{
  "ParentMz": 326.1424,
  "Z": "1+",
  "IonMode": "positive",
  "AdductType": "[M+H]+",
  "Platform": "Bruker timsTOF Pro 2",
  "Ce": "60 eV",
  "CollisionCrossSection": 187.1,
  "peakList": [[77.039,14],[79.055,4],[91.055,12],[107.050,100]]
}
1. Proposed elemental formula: C16H23NO4S
2. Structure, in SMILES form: O=S(=O)(CCO)c1ccc(CNC2COC3(CCC3)C2)cc1
